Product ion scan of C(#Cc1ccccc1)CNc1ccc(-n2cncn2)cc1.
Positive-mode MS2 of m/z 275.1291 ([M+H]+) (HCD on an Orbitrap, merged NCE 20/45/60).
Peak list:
tall, over 30%: 275.1291, 160.0740, 133.0633 | medium, 5 to 30%: 115.0540, 146.0710, 106.0523, 173.0821, 132.0555, 118.0523, 119.0602 | short, up to 5%: 79.0414, 82.0523
